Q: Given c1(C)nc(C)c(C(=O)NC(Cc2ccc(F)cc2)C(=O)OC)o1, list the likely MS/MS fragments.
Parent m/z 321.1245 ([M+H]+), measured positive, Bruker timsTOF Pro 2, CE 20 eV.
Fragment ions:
96.0449 53 C5H6NO+
98.0611 21 C5H8NO+
124.0400 434
261.1042 999 C14H14FN2O2+
321.1265 62 C16H18FN2O4+
Collision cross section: 166.9
